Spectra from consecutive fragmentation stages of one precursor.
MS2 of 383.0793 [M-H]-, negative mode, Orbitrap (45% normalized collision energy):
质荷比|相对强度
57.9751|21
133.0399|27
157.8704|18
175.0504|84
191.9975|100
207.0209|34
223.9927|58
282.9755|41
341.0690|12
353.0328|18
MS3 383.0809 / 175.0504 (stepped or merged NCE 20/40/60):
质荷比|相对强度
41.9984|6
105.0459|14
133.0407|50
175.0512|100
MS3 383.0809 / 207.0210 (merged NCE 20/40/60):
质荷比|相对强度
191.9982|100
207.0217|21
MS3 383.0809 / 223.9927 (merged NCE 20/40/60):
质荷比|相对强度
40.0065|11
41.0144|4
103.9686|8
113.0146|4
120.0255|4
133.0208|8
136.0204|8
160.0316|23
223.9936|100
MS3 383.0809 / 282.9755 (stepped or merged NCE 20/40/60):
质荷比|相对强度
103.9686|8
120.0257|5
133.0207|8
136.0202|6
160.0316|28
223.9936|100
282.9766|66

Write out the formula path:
C20H16ClN2O4-, minus C11H9ClO2 gives C9H7N2O2-
C20H16ClN2O4-, minus C9H8N2O2 gives C11H8ClO2-
{"formula": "C20H17ClN2O4", "smiles": "c1cc(NC(=O)C2=Cc3cc(Cl)cc(OC)c3OC=C2)ccc1NC(C)=O"}
